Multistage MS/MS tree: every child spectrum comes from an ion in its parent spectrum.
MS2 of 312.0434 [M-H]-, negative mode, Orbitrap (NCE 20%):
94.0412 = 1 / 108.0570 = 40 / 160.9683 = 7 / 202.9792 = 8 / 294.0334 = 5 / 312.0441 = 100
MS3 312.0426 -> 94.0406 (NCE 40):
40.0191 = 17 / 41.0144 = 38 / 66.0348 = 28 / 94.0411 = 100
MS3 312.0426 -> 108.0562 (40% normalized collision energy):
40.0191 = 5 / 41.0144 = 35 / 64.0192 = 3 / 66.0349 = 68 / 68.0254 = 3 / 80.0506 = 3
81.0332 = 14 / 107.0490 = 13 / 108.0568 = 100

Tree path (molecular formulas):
C12H12Cl2N5O- -(C8H8Cl2N2O)-> C4H4N3-
C12H12Cl2N5O- -(C7H6Cl2N2O)-> C5H6N3-
Q: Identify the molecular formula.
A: C12H13Cl2N5O
Q: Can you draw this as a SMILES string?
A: Clc1cnc(NCC2CCC(c3ncn[nH]3)O2)c(Cl)c1
